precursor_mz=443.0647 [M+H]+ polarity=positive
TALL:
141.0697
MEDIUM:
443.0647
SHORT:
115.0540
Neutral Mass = 442.0576
Formula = C22H19ClN2O2S2
Smiles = O=S1(=O)CC2N=C(SCc3cccc4ccccc34)N(c3ccc(Cl)cc3)C2C1
Instrument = Orbitrap ID-X
Collision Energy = NCE 20/30/60 merged
